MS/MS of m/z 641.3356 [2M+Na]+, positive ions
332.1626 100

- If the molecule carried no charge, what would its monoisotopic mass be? 309.1729
- Neutral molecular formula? C20H23NO2
- MS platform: Bruker timsTOF Pro 2
- CE: 20 eV
- Collision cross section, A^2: 252.5
